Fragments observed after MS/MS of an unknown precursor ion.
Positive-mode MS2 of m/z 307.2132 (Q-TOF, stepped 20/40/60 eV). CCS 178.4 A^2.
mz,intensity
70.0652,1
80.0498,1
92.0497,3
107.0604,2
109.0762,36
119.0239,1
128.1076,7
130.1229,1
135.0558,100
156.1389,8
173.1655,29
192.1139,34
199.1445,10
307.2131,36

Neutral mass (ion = [M+H]+): 307.2132 - 1.0073 = 306.2059 Da.
For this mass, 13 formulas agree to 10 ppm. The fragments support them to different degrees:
C16H26N4O2 +1.1 ppm, 100%
C11H27ClN8 +3.9 ppm, 58%
C9H23FN10O +6.2 ppm, 55%
Discriminating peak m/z 199.1445: C16H26N4O2 explains as C10H19N2O2+; C11H27ClN8 has no candidate.
Formula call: C16H26N4O2 | +1.1 ppm | RDBE 6
Reading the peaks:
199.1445 C10H19N2O2+, loss of C6H8N2
192.1139 C10H14N3O+, loss of C6H13NO
173.1655 C9H21N2O+, loss of C7H6N2O
135.0558 C7H7N2O+, loss of C9H20N2O
109.0762 C6H9N2+, loss of C10H18N2O2
For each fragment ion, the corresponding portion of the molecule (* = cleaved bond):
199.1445 *C(=O)NCCCN1CC(C)OC(C)C1
192.1139 *CCCNC(=O)Nc1ccncc1C
173.1655 *NCCCN1CC(C)OC(C)C1
135.0558 *C(=O)Nc1ccncc1C
Our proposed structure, Cc1cnccc1NC(=O)NCCCN1CC(C)OC(C)C1, matches the formula C16H26N4O2.
